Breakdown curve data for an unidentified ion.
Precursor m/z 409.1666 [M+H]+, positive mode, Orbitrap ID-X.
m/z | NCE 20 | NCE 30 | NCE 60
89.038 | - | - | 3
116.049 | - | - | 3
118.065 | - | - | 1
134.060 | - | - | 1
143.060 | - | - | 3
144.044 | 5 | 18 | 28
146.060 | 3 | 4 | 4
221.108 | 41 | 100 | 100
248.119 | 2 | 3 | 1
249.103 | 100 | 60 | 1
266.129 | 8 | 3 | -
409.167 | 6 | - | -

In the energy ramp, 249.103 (C16H13N2O+) starts as the base peak and 221.108 (C15H13N2+) ends as it.
Question: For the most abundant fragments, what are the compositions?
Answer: 249.103 C16H13N2O+, 221.108 C15H13N2+, 144.044 C9H6NO+
Question: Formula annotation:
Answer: C25H20N4O2
Question: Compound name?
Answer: Devazepide
Question: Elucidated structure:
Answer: CN1C(=O)C(NC(=O)c2cc3ccccc3[nH]2)N=C(c2ccccc2)c2ccccc21
